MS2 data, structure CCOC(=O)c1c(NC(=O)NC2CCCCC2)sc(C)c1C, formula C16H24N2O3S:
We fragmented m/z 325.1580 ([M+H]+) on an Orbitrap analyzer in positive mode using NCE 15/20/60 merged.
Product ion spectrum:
> 30 %: 154.0319; 200.0739. 5–30 %: 126.0370. ≤ 5 %: 55.0540; 93.0570; 99.0260; 180.0116; 197.0379.
